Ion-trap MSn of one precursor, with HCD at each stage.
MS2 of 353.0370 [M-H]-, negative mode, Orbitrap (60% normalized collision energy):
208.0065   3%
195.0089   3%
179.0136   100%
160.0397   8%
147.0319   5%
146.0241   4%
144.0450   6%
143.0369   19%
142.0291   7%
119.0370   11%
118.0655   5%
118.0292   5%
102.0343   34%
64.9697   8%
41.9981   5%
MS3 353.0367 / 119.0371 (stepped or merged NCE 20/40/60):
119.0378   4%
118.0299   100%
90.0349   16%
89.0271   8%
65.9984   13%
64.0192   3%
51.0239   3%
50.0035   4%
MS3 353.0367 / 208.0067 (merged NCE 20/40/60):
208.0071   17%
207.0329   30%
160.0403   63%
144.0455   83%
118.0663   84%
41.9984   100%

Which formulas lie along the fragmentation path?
C15H14ClN2O4S-, minus C8H9ClNO3S gives C7H5NO-
C15H14ClN2O4S-, minus C6H8ClNO gives C9H6NO3S-
FORMULA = C15H15ClN2O4S
SMILES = CN(Cc1ccco1)S(=O)(=O)c1cc2c(cc1Cl)CCC(=O)N2
